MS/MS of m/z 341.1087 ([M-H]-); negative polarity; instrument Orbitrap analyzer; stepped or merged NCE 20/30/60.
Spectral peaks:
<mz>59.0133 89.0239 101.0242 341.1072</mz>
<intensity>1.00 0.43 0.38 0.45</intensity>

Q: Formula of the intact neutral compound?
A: C12H22O11
Q: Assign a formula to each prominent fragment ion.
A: 101.0242 C4H5O3-; 89.0239 C3H5O3-; 59.0133 C2H3O2-
Q: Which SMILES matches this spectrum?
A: OCC1OC(OCC2OC(O)C(O)C(O)C2O)C(O)C(O)C1O
Q: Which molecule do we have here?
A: melibiose
